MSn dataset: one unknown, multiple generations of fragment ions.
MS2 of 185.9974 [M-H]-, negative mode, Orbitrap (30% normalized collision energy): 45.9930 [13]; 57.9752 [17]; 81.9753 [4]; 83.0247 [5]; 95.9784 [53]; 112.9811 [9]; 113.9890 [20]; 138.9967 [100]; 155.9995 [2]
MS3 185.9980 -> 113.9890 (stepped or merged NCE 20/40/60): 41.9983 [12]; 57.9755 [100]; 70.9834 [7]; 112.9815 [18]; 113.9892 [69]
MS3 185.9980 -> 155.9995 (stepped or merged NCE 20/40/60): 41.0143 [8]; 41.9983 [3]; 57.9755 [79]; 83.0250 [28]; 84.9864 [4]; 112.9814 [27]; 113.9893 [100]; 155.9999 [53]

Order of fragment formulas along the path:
C5H4N3O3S- -(C2H2NO2)-> C3H2N2OS-
C5H4N3O3S- -(NO)-> C5H4N2O2S-
FORMULA	C5H5N3O3S
SMILES	c1([N+](=O)[O-])cnc(NC(C)=O)s1
NAME	Nithiamide
